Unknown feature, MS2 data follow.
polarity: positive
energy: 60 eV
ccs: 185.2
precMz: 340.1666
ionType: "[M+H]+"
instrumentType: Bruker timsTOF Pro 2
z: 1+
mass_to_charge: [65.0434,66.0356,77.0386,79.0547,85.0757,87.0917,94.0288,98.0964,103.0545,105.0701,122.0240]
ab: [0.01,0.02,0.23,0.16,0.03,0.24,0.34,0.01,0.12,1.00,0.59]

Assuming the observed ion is [M+H]+, M is 340.1666 - 1.0073 = 339.1593 Da.
The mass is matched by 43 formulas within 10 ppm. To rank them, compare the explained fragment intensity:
C16H22FN3O4 -0.3 ppm, 100%
C12H21N9OS +1.0 ppm, 100%
C19H21N3O3 +3.0 ppm, 100%
Rather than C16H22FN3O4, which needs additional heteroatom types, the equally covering C19H21N3O3 is selected (+3.0 ppm, RDBE 11).
Interpretation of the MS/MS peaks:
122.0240 C6H4NO2+, loss of C13H18N2O
105.0701 C8H9+, loss of C11H13N3O3
103.0545 C8H7+, loss of C11H15N3O3
94.0288 C5H4NO+, loss of C14H18N2O2
87.0917 C4H11N2+, loss of C15H11NO3
79.0547 C6H7+, loss of C13H15N3O3
77.0386 C6H5+, loss of C13H17N3O3; phenyl
Which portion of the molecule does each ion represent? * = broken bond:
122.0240 *C(=O)c1ccc(=O)[nH]c1
105.0701 *Cc1cccc(C)c1
103.0545 *Cc1cccc(C)c1
94.0288 *c1ccc(=O)[nH]c1
Pretty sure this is Cc1cccc(CC(=O)N2CCN(C(=O)c3ccc(=O)[nH]c3)CC2)c1 - formula checks out as C19H21N3O3.
